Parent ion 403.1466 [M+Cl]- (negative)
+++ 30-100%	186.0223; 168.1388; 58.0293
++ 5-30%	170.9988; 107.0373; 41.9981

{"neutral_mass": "368.1770", "formula": "C18H28N2O4S", "diagnostic_ions": "41.9981 = cyanate", "smiles": "O=S(=O)(NCCC(=O)NC1CCCCCCC1)c1ccc(OC)cc1", "instrument": "Orbitrap ID-X", "collision_energy": "NCE 60"}
